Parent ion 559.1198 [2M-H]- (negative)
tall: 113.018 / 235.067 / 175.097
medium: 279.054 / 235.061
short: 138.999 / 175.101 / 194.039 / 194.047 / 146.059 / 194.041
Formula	C11H12N4O3S
Fragments	235.067 C10H11N4OS-, 113.018 C4H5N2S-
Smiles	CCc1cc(C(=O)NCc2nc(C(=O)O)cs2)n[nH]1
Instrument	Bruker timsTOF Pro 2
Collision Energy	40 eV
Ccs	227.5
